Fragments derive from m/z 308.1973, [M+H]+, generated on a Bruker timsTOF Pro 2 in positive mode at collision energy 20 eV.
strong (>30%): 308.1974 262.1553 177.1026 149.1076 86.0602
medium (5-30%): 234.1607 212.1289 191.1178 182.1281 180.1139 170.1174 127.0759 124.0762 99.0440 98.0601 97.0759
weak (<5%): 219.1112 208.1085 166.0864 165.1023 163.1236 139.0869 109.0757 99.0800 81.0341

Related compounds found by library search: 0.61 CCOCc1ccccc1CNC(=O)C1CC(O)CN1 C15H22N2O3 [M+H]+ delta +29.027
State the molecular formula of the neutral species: C16H25N3O3
Which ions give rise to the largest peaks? 262.1553 C14H20N3O2+; 149.1076 C9H13N2+; 86.0602 C4H8NO+
Identify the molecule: 3-(3,5-dimethyl-1H-pyrazol-4-yl)-4-(3-ethoxycyclobutanecarbonyl)morpholine
Canonical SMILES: O=C(C1CC(OCC)C1)N1CCOCC1c1c(C)n[nH]c1C
